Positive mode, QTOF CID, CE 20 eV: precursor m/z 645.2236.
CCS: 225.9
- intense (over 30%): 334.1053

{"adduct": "[2M+Na]+", "formula": "C15H18FNO5"}
